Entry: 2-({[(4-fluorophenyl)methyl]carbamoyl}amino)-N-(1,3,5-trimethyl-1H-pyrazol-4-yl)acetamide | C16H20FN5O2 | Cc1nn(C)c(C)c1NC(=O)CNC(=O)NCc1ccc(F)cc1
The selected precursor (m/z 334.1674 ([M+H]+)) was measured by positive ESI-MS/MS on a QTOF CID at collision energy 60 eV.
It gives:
**over 30%** 109.0763 [C6H9N2+]	109.0451 [C7H6F+]	95.0606 [C5H7N2+]	126.1029 [C6H12N3+]
**5 to 30%** 138.1030 [C7H12N3+]	82.0650	111.0797	83.0291	80.0496 [C5H6N+]	81.0570	136.0876	152.0826	124.0876	123.0921 [C7H11N2+]	68.0493	121.0765 [C7H9N2+]
